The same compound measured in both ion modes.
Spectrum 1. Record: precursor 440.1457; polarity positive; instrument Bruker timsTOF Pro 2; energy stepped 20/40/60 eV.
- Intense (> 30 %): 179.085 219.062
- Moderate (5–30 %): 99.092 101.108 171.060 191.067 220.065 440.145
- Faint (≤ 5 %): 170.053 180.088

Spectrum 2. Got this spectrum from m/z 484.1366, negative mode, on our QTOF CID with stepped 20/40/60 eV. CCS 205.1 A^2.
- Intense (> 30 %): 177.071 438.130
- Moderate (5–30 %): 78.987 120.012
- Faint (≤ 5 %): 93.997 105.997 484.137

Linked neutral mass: 439.1384 from 440.1457 as [M+H]+; 439.1384 from 484.1366 as [M+HCOO]-
1. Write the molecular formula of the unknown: C20H23F2N3O4S
2. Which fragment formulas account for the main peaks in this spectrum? from the [M+HCOO]- precursor, 438.130 C20H22F2N3O4S-; 177.071 C6H13N2O2S-; 120.012 C3H6NO2S-; 93.997 CH4NO2S-; 78.987 CH3O2S-
3. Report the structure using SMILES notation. CS(=O)(=O)N1CCCN(C(=O)NCc2ccc(Oc3ccccc3F)c(F)c2)CC1
